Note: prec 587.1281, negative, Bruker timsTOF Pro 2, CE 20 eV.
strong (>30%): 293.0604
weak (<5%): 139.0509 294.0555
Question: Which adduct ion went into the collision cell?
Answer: [2M-H]-
Question: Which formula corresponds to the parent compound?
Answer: C13H14N2O4S
Question: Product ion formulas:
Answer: 293.0604 C13H13N2O4S-
Question: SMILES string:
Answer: Cc1noc(C)c1C(=O)NC(CC(=O)O)c1cccs1
